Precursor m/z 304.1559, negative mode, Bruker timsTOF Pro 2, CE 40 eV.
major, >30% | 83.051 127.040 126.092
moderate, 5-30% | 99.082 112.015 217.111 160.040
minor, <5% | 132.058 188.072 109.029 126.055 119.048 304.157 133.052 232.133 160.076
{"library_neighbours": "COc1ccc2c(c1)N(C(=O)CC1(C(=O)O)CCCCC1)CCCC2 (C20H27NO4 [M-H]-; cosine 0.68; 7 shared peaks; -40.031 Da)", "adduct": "[M-H]-", "neutral_mass": "305.1627", "formula": "C17H23NO4", "smiles": "COc1ccc(C2CCN(C(=O)CC(C)(C)C(=O)O)C2)cc1"}
